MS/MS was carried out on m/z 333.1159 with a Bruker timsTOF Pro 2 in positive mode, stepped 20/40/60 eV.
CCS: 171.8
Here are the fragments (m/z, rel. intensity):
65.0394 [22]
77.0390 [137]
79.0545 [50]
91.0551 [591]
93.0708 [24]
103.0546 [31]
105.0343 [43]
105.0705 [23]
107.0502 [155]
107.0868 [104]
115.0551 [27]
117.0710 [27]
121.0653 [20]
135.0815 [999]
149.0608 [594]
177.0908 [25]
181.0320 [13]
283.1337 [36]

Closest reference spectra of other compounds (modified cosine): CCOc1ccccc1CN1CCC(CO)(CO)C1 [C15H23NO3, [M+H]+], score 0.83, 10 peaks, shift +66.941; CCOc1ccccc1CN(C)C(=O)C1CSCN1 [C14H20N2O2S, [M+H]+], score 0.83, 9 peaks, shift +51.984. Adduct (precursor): [M+H]+. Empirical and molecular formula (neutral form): C18H20O4S. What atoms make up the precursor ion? C18H21O4S+. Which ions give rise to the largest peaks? 149.0608 C9H9O2+, 135.0815 C9H11O+, 107.0502 C7H7O+, 91.0551 C7H7+, 77.0390 C6H5+. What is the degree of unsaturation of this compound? 9. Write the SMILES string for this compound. CCOc1ccccc1CS(=O)Cc1cccc2c1OCCO2.
